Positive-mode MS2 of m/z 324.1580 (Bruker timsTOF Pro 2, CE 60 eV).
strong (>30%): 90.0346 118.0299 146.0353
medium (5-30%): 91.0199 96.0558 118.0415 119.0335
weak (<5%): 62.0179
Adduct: [M+H]+
Formula: C16H17N7O
Smiles: n1cccc(NC2CCN(C(=O)c3ccc4[nH]nnc4c3)CC2)n1
